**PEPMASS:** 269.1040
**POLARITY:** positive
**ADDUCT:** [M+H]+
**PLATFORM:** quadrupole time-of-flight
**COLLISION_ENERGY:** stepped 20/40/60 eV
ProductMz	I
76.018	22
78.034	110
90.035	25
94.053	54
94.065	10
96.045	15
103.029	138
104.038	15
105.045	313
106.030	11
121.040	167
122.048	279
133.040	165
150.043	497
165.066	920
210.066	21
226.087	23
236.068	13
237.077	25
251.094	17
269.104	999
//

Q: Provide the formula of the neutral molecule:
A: C14H12N4O2
Q: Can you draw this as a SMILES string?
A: COc1ccc(NC(=O)c2ccc(C#N)cn2)c(C)n1
